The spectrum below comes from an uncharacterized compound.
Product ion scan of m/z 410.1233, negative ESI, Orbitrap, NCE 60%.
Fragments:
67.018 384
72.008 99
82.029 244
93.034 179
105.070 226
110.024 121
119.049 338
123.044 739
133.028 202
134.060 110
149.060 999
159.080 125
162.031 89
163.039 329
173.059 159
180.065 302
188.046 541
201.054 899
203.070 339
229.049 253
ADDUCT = [M-H]-
NEUTRAL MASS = 411.1318
PRECURSOR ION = C22H20NO7-
FRAGMENTS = 203.070 C12H11O3-; 201.054 C12H9O3-; 188.046 C11H8O3-; 149.060 C9H9O2-; 119.049 C8H7O-
FORMULA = C22H21NO7
GROUPS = carboxylic acid; amide; phenol; benzene ring
SMILES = Cc1cc(O)c2c(C)c(CC(=O)NC(Cc3ccc(O)cc3)C(=O)O)c(=O)oc2c1
NAME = EiM07-29502
